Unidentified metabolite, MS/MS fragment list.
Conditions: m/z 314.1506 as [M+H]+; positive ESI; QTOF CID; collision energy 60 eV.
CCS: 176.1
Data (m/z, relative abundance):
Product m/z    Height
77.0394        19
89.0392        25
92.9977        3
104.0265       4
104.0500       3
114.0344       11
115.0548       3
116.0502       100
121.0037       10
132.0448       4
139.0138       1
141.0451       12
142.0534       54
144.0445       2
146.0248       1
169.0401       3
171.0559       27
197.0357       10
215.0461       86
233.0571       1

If [M+H]+ is correct, the neutral compound is 314.1506 - 1.0073 = 313.1433 Da.
My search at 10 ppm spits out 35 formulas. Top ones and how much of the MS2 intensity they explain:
C10H19N9OS 0.0 ppm, 85%
C17H19N3O3 +2.2 ppm, 100%
C15H21F2N3S +2.9 ppm, 80%
C11H20N7O2P +5.5 ppm, 63%
C10H16FN9O2 +7.1 ppm, 66%
Evidence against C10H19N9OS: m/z 139.0138 is matched only by C5H3N2O3+ from C17H19N3O3.
The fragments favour C17H19N3O3 (+2.2 ppm; RDBE 10).
Interpretation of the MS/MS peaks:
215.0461 C11H7N2O3+, loss of C6H13N
197.0357 C11H5N2O2+, loss of C6H15NO
171.0559 C10H7N2O+, loss of C7H13NO2
142.0534 C9H6N2+, loss of C8H14NO3
141.0451 C9H5N2+, loss of C8H15NO3
121.0037 C5HN2O2+, loss of C12H19NO
77.0394 C6H5+, loss of C11H15N3O3; phenyl
Possible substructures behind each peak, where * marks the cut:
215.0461 *C(=O)c1cc(C(=O)O)n(-c2ccccc2)n1
197.0357 *C(=O)c1cc(C(*)=O)n(-c2ccccc2)n1
142.0534 *c1cc(*)n(-c2ccccc2)n1
141.0451 *c1cc(*)n(-c2ccccc2)n1
Result: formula C17H19N3O3, SMILES CC1(C)CCCN1C(=O)c1cc(C(=O)O)n(-c2ccccc2)n1
